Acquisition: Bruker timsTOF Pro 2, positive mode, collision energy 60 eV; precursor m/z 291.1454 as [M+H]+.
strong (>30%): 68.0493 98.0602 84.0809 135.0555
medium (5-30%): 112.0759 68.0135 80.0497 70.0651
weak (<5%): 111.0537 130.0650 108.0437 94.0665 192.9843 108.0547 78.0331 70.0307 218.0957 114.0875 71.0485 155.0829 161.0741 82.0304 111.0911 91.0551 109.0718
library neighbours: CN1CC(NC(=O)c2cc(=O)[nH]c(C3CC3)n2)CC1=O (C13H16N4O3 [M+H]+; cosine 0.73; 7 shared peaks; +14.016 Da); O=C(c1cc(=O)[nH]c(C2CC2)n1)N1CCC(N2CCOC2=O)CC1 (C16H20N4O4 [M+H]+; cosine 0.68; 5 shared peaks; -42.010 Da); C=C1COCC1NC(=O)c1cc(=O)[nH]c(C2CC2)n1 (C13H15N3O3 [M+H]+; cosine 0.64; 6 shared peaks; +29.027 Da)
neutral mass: 290.1379
candidate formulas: C14H18N4O3 (+0.8 ppm), C9H21F3N4OS (-2.4 ppm), C12H23N2O4P (-4.9 ppm); 18 CHNOPSFCl formulas within 10 ppm
formula: C14H18N4O3
smiles: CN1C(=O)CCC1CNC(=O)c1cc(=O)[nH]c(C2CC2)n1
